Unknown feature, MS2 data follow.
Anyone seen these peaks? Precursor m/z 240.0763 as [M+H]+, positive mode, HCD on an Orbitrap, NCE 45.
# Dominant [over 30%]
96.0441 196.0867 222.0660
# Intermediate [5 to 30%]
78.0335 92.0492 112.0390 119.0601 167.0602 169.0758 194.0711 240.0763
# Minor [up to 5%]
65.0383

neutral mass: 239.0695
precursor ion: C13H10N3O2+
fragments: 222.0660 C13H8N3O+; 196.0867 C12H10N3+; 96.0441 C5H6NO+
neutral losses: H2O (water) to 222.0660; CO2 (carbon dioxide) to 196.0867
formula: C13H9N3O2
rdbe: 11
groups: carboxylic acid; benzene ring; pyridine; imidazole
smiles: O=C(O)c1cccnc1-n1cnc2ccccc21
